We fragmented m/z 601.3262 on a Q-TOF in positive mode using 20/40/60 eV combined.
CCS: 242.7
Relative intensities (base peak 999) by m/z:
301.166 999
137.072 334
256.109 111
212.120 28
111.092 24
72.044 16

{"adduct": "[2M+H]+", "precursor_ion": "C32H41N8O4+", "fragments": "301.166 C16H21N4O2+, 256.109 C14H14N3O2+, 137.072 C7H9N2O+", "formula": "C16H20N4O2", "rdbe": "9", "smiles": "Cc1nn(C)c(C)c1C(=O)Nc1ccc(C(=O)N(C)C)cc1"}
